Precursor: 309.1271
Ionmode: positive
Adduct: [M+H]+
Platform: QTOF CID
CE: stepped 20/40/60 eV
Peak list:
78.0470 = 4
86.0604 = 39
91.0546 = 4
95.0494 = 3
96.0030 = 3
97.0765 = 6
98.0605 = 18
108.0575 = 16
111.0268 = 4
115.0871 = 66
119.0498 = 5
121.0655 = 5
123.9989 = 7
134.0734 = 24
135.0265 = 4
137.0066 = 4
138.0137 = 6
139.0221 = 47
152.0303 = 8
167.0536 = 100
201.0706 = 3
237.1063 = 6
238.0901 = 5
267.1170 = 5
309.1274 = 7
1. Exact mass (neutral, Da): 308.1195
2. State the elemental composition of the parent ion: C15H21N2O3S+
3. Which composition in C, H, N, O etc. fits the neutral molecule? C15H20N2O3S
4. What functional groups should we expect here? amide, lactam, methoxy, thioether, benzene ring
5. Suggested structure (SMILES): COc1ccc(SC(C)C(=O)N2CCNC(=O)CC2)cc1
